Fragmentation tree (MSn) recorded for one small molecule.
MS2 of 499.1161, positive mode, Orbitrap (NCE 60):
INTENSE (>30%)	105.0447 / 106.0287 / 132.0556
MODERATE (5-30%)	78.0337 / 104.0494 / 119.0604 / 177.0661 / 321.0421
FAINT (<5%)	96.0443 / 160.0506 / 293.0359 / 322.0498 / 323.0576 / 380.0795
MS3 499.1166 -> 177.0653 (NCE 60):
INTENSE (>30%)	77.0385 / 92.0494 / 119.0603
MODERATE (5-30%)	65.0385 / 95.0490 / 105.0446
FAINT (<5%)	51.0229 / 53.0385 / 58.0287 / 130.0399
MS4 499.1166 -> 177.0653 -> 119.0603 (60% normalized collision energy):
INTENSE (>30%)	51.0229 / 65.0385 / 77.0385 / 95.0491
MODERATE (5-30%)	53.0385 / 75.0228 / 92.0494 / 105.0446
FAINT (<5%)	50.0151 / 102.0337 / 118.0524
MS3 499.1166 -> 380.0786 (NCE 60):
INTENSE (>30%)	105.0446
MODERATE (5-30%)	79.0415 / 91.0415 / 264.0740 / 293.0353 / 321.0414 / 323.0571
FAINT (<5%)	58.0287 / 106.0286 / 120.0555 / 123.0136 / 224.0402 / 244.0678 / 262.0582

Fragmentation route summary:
C23H18F3N6O2S+ -(C14H9F3N4S)-> C9H9N2O2+ -(C2H2O2)-> C7H7N2+
C23H18F3N6O2S+ -(C7H5NO)-> C16H13F3N5OS+
Q: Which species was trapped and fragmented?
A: [M+H]+
Q: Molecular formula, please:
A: C23H17F3N6O2S
Q: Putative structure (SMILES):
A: c1(C(F)(F)F)cccc(-n2c(SCC(=O)NC(=O)Nc3ccccc3)nnc2-c2ccncc2)c1
